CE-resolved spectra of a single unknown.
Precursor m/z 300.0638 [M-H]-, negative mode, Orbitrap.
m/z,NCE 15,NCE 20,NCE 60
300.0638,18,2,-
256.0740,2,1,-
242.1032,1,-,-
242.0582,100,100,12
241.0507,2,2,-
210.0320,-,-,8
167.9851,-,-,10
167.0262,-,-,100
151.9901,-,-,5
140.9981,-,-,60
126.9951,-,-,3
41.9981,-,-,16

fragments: 242.0582 C11H13ClNO3-, 167.9851 C7H3ClNO2-, 41.9981 CNO-
formula: C13H16ClNO5
smiles: O(CC(=O)O)c1ccc(NC(=O)C(C)(C)OC)cc1Cl
